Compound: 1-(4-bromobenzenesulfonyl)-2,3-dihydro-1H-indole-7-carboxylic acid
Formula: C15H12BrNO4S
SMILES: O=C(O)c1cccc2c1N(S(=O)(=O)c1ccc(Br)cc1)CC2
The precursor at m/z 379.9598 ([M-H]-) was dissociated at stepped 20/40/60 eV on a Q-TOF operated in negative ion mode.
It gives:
218.911 , 1.000 "C6H4BrO2S-"
335.970 , 0.866 "C14H11BrNO2S-"
78.918 , 0.468 "Br-"
234.907 , 0.312
154.950 , 0.246 "C6H4Br-"
118.066 , 0.133 "C8H8N-"
256.043 , 0.103 "C14H10NO2S-"
116.051 , 0.080 "C8H6N-"
170.946 , 0.043
379.959 , 0.039 "C15H11BrNO4S-"
192.082 , 0.036
166.066 , 0.028
